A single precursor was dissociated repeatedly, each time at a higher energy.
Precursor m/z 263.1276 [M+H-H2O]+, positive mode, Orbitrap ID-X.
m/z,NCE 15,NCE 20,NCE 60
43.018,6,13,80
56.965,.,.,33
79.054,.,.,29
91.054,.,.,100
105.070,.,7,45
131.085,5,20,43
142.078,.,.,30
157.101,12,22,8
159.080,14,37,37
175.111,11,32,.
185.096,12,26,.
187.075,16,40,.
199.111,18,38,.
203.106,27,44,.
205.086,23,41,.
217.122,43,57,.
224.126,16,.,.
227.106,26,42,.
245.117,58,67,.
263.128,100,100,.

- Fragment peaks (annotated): 245.117 C15H17O3+; 227.106 C15H15O2+; 217.122 C14H17O2+; 205.086 C12H13O3+; 203.106 C13H15O2+; 199.111 C14H15O+; 187.075 C12H11O2+; 185.096 C13H13O+
- Formula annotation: C15H20O5
- Name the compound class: Lipids and lipid-like molecules / Prenol lipids
- Putative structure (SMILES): C=C1C(=O)OC2OC3(C)CCC4C(C)CCC1C24OO3
- Can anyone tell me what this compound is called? Artemisitene
